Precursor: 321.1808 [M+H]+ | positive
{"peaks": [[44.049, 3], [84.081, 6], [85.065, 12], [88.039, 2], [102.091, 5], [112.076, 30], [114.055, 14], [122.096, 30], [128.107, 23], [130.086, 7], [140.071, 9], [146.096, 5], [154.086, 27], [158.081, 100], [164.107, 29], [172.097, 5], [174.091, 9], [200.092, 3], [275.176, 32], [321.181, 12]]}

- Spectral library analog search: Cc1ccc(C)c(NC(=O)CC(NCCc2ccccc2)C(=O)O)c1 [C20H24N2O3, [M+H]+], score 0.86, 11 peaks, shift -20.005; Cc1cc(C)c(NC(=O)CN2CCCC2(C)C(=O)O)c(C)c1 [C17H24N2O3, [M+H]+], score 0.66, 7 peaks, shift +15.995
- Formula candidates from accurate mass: C17H24N2O4 (-0.3 ppm), C17H30ClFS (-1.7 ppm), C10H24N8O2S (-2.4 ppm), C12H25ClN6O2 (+2.4 ppm), C11H25N6O3P (+3.0 ppm); 12 CHNOPSFCl formulas within 5 ppm
- Elemental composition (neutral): C17H24N2O4
- What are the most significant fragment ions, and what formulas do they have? 275.176 C16H23N2O2+; 164.107 C10H14NO+; 158.081 C7H12NO3+; 122.096 C8H12N+; 112.076 C6H10NO+
- What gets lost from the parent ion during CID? CH2O2 (formic acid (or H2O + CO)) to 275.176
- Compound: 4-(2-ethylanilino)-4-oxo-2-(oxolan-2-ylmethylamino)butanoic acid
- What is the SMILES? CCc1ccccc1NC(=O)CC(NCC1CCCO1)C(=O)O
- Instrument: Orbitrap ID-X
- Energy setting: 30% (normalized)
